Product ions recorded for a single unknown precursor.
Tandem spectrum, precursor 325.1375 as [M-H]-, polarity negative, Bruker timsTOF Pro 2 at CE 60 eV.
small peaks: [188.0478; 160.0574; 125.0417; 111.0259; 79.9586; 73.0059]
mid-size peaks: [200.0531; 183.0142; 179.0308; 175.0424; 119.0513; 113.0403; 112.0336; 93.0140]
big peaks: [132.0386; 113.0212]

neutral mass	326.1442
precursor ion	C16H19F2N2O3-
fragments	179.0308 C10H5F2O-; 132.0386 C9H5F-; 113.0212 C6H3F2-; 93.0140 C6H2F-
formula	C16H20F2N2O3
rdbe	7
groups	carboxylic acid; amide; tertiary amine; benzene ring; aryl fluoride
smiles	C(=O)(C1CC1c1cccc(F)c1F)N(CCN(C)C)CC(=O)O
